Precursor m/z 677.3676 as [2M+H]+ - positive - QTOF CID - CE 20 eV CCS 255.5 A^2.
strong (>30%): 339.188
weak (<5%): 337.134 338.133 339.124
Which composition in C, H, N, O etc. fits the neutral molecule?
C18H24F2N2O2
Which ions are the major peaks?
339.188 C18H25F2N2O2+
